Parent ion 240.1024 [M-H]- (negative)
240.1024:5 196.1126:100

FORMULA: C15H15NO2
FRAGMENTS: 196.1126 C14H14N-
CLASS: Benzenoids > Benzene and substituted derivatives > Benzoic acids and derivatives
SMILES: c1(C(=O)O)ccccc1Nc1cccc(C)c1C
NAME: mefenamic acid
INSTRUMENT: Orbitrap ID-X
COLLISION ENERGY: 30% (normalized)
